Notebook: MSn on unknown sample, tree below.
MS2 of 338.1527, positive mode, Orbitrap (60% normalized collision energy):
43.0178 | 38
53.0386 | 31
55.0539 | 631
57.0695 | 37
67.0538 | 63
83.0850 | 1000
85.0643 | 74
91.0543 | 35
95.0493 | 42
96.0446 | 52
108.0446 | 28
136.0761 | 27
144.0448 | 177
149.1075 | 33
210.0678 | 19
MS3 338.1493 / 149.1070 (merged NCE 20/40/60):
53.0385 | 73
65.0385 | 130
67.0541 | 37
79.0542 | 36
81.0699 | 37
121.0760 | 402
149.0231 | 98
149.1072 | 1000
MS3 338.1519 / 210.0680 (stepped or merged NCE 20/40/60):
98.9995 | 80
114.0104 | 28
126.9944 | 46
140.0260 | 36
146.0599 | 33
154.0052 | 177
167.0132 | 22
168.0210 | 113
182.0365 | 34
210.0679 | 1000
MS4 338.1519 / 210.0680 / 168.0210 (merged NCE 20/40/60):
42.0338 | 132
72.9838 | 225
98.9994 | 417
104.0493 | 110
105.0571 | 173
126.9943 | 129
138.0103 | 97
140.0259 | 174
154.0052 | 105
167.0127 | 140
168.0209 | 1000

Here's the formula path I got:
C18H25ClNO3+, minus C7H12O2 gives C11H13ClNO+, minus C3H6 gives C8H7ClNO+
{"adduct": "[M+H]+", "formula": "C18H24ClNO3", "smiles": "O=C(Nc1cc(Cl)ccc1OCC1CCCO1)C1CCCCC1"}
